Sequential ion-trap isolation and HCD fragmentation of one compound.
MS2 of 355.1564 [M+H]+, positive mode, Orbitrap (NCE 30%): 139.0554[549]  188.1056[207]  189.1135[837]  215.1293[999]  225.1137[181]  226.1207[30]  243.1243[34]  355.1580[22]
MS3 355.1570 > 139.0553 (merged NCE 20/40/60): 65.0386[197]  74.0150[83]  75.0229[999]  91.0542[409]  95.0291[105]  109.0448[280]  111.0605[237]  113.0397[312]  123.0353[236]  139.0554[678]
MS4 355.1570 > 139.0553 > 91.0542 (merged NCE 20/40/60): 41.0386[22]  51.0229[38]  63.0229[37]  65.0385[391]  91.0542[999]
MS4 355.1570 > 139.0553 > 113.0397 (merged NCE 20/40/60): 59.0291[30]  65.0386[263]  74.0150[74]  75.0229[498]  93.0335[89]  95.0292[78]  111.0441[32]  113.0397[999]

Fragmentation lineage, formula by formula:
C19H20FN4O2+ -(C11H12N4O)-> C8H8FO+ -(CHFO)-> C7H7+
C19H20FN4O2+ -(C11H12N4O)-> C8H8FO+ -(C2H2)-> C6H6FO+
1. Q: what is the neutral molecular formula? C19H19FN4O2
2. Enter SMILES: CCc1nc(-c2ccccc2NC(=O)C(C)Oc2ccccc2F)n[nH]1
